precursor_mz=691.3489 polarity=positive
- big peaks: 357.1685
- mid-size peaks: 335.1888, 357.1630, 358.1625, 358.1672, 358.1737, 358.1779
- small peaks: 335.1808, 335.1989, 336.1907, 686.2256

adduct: [2M+Na]+
neutral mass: 334.1794
formula: C20H22N4O
fragments: 357.1685 C20H22N4NaO+
instrument: Bruker timsTOF Pro 2
collision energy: 20 eV
ccs: 250.4
